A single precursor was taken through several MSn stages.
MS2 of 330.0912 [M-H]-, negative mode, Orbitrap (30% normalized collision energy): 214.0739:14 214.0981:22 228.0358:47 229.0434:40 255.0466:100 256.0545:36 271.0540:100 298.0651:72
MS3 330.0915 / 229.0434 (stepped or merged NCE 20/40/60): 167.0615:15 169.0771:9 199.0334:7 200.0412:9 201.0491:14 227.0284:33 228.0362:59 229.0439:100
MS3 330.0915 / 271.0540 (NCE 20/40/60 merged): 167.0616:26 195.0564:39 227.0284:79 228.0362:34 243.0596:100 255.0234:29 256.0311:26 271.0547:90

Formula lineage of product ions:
C16H16N3O3S-, minus C4H7NO2 gives C12H9N2OS-
C16H16N3O3S-, minus C2H5NO gives C14H11N2O2S-
FORMULA	C16H17N3O3S
SMILES	COc1cccc2c1N(C(=O)c1csc(NC(C)=O)n1)CCC2
